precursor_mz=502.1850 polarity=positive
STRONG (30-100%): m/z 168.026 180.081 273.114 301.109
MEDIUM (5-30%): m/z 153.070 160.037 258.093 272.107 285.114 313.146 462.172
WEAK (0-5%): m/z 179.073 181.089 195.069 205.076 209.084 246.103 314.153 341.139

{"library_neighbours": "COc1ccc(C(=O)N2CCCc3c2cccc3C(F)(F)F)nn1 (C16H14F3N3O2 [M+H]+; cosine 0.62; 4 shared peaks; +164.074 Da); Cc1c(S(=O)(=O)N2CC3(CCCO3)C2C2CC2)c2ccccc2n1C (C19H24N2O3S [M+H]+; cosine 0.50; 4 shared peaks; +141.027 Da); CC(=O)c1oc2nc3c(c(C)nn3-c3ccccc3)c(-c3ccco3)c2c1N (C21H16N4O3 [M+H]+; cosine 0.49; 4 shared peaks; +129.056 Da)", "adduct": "[M+H]+", "formula": "C28H22F3N5O", "fragments": "462.172 C28H21FN5O+; 301.109 C18H13N4O+; 273.114 C17H13N4+; 180.081 C13H10N+; 168.026 C8H4F2NO+", "groups": "amide; benzene ring; pyrazole; trifluoromethyl", "smiles": "Cc1ccc(C(=O)Nc2cccc(C(F)(F)F)c2)cc1-c1ccc2c(-c3cnn(C4CC4)c3)n[nH]c2c1", "name": "FGFR1/DDR2 inhibitor 1", "instrument": "Orbitrap ID-X", "collision_energy": "NCE 60"}
